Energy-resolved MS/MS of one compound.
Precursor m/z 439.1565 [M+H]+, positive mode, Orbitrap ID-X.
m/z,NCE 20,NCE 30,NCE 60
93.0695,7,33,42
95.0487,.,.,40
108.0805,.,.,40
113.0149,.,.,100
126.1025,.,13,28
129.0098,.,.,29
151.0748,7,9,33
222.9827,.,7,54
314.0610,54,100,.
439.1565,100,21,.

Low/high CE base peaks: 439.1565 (C20H28ClN4O3S+) / 113.0149 (C6H6Cl+).
{"fragments": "314.0610 C14H17ClNO3S+, 129.0098 C6H6ClO+, 126.1025 C6H12N3+, 113.0149 C6H6Cl+, 108.0805 C7H10N+, 93.0695 C7H9+", "formula": "C20H27ClN4O3S", "smiles": "COc1ccc(Cl)cc1S(=O)(=O)N1C2CCC1CC(n1cc(C(C)(C)C)nn1)C2"}
